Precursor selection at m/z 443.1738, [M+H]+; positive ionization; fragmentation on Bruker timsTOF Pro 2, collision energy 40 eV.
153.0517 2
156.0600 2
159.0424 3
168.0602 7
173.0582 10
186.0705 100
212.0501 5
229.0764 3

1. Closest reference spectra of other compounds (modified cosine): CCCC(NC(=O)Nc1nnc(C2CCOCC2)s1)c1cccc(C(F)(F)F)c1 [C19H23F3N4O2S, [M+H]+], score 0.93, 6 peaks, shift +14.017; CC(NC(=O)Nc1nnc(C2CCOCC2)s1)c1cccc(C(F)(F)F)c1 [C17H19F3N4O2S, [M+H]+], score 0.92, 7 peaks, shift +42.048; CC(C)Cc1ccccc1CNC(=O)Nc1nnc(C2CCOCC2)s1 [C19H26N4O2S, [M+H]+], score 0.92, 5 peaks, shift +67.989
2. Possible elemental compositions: C15H28F6N4S2 (+1.3 ppm), C20H25F3N4O2S (+3.4 ppm), C16H32Cl2N6O2S (-4.4 ppm), C19H33ClFO6P (-5.0 ppm), C20H31N2O5PS (-5.9 ppm); 222 CHNOPSFCl formulas within 10 ppm
3. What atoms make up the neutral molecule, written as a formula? C20H25F3N4O2S
4. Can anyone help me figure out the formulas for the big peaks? 173.0582 C9H8F3+
5. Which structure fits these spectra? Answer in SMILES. CC(C)CC(NC(=O)Nc1nnc(C2CCOCC2)s1)c1cccc(C(F)(F)F)c1
